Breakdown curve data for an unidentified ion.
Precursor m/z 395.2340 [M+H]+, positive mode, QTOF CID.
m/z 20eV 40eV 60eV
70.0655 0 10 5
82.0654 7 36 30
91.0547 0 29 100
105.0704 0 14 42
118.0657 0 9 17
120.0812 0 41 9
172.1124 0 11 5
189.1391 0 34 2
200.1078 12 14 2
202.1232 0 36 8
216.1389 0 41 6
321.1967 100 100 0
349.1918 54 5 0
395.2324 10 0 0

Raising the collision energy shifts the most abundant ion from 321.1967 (C21H25N2O+) to 91.0547 (C7H7+).
1. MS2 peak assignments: 349.1918 C22H25N2O2+; 321.1967 C21H25N2O+; 216.1389 C14H18NO+; 202.1232 C13H16NO+; 200.1078 C13H14NO+; 189.1391 C12H17N2+; 172.1124 C12H14N+; 120.0812 C8H10N+
2. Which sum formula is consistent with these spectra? C24H30N2O3
3. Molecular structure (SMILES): CCOC(C(=O)N1CCC(NC(=O)CCc2ccccc2)CC1)c1ccccc1
4. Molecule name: N-[1-(2-ethoxy-2-phenylacetyl)piperidin-4-yl]-3-phenylpropanamide
